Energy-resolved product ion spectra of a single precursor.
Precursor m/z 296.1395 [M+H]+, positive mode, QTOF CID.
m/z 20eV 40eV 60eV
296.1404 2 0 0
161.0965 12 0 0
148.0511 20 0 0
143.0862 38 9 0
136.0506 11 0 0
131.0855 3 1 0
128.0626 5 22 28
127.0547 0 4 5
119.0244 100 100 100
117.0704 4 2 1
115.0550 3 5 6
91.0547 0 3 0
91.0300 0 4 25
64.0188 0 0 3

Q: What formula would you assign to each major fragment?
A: 161.0965 C11H13O+, 148.0511 C7H6N3O+, 143.0862 C11H11+, 136.0506 C6H6N3O+, 128.0626 C10H8+, 119.0244 C6H3N2O+, 91.0300 C5H3N2+
Q: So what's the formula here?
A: C17H17N3O2
Q: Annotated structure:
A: N#Cc1cc(C(=O)NCC2CCOC2c2ccccc2)c[nH]1
